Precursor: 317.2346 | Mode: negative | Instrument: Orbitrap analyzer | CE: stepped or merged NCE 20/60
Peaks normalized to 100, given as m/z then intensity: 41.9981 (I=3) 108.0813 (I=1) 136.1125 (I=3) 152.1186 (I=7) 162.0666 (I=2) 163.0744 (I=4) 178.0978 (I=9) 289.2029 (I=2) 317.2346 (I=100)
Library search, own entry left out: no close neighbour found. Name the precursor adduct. [M-H]-. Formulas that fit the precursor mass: C18H30N4O (-0.3 ppm), C18H38S2 (+1.2 ppm), C15H31FN4O2 (-3.9 ppm), C11H27FN10 (+4.6 ppm); 5 CHNOPSFCl formulas within 5 ppm. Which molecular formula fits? C18H30N4O. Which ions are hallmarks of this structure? 41.9981 = cyanate. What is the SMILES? CC1CCN(C(=O)Nc2cc(C(C)(C)C)nn2C)CC12CCC2.
